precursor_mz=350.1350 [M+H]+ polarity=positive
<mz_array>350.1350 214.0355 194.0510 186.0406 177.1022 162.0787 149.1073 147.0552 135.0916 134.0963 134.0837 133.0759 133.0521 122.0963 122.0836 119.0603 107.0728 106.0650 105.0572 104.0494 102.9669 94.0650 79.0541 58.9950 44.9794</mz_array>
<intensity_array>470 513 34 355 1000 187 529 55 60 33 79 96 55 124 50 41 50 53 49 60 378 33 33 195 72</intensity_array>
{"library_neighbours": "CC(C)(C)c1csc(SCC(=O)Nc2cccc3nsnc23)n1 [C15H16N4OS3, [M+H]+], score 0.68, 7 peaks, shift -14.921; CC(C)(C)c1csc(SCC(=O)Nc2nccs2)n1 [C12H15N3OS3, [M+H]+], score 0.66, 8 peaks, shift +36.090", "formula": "C17H23N3OS2", "fragments": "214.0355 C9H12NOS2+; 186.0406 C8H12NS2+; 177.1022 C10H13N2O+; 149.1073 C9H13N2+; 58.9950 C2H3S+", "name": "2-[(4-tert-butyl-1,3-thiazol-2-yl)sulfanyl]-N-[4-(dimethylamino)phenyl]acetamide", "smiles": "CC(C)(C)c1csc(SCC(=O)Nc2ccc(N(C)C)cc2)n1", "instrument": "Orbitrap ID-X, MSn scans merged into one pseudo-MS2", "collision_energy": "merged NCE 20/30/40/60"}
